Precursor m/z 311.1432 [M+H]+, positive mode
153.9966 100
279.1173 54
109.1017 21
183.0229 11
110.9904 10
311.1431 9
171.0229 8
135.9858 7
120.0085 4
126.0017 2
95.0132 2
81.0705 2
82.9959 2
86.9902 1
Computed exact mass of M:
310.1351
Best-fit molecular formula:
C15H22N2O3S
Which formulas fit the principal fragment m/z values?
279.1173 C14H19N2O2S+; 153.9966 C6H4NO2S+; 135.9858 C6H2NOS+; 110.9904 C5H3OS+; 109.1017 C8H13+
rdbe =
6
Putative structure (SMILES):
CCCC1(COC)CCCN1C(=O)c1cc(C(N)=O)cs1
Instrument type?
Bruker timsTOF Pro 2
Collision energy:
20/40/60 eV combined
CCS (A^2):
173.5
